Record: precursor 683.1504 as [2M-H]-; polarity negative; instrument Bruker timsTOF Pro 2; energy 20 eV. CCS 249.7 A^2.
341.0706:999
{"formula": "C16H14N4O3S"}
